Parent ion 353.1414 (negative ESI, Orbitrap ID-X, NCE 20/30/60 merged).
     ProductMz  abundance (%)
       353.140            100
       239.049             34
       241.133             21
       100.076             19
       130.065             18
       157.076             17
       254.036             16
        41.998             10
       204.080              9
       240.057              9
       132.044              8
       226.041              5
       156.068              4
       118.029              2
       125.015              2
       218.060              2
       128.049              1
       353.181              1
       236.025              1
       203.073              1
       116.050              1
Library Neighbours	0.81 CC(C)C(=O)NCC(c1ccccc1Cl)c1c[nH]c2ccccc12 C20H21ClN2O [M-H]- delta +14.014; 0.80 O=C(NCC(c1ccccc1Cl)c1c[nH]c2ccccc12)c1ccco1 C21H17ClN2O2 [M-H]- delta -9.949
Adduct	[M-H]-
Formula	C21H23ClN2O
Class	Organoheterocyclic compounds > Indoles and derivatives > Indoles
Smiles	CC(C)CC(=O)NCC(c1ccccc1Cl)c1c[nH]c2ccccc12
